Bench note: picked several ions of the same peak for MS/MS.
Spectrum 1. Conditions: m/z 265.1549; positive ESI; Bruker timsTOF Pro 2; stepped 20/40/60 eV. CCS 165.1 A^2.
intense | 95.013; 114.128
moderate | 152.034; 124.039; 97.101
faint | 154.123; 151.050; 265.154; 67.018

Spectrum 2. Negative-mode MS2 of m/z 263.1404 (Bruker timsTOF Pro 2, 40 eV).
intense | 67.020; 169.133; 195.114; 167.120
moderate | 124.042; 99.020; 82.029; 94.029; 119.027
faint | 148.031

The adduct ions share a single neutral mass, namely 264.1476 from 265.1549 as [M+H]+, 264.1477 from 263.1404 as [M-H]-.
{"formula": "C14H20N2O3", "fragments": "from the [M-H]- precursor, 195.114 C10H15N2O2-, 167.120 C9H15N2O-, 124.042 C6H6NO2-, 99.020 C3H3N2O2-, 67.020 C4H3O-", "smiles": "C1CCCC(NC(=O)CNC(=O)c2ccoc2)C1C"}
